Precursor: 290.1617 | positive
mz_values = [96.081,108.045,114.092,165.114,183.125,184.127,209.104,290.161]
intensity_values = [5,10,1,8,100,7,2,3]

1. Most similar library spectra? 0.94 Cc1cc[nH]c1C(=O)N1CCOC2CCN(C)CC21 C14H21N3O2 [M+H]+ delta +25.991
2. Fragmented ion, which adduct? [M+H]+
3. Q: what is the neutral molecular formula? C14H19N5O2
4. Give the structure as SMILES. Cc1cc[nH]c1C(=O)N1CCCC(O)(Cn2ccnn2)C1
5. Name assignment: 1-(3-methyl-1H-pyrrole-2-carbonyl)-3-[(1H-1,2,3-triazol-1-yl)methyl]piperidin-3-ol
6. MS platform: Bruker timsTOF Pro 2
7. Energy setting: 20 eV
